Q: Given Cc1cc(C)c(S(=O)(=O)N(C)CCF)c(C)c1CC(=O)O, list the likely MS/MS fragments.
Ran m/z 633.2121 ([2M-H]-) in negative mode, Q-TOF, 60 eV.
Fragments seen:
LARGE, > 30 % | 140.0186
MEDIUM, 5–30 % | 196.0564 120.0120
SMALL, ≤ 5 % | 82.9599 252.1074
Collision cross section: 246.8
